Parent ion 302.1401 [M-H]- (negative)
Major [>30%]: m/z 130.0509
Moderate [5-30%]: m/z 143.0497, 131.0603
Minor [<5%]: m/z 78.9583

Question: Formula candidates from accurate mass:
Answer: C17H21NO4 (+1.0 ppm), C15H23F2NOS (+1.8 ppm), C11H23F2NO6 (-6.5 ppm); 23 CHNOPSFCl formulas within 10 ppm
Question: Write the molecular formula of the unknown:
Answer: C17H21NO4
Question: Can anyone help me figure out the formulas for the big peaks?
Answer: 143.0497 C10H7O-, 131.0603 C5H9NO3-, 130.0509 C5H8NO3-
Question: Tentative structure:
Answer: O=C(O)C1CN(C(=O)CC2CCCc3ccccc32)CCO1
Question: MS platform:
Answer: Bruker timsTOF Pro 2
Question: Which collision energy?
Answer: 60 eV
Question: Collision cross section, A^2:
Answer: 173.8
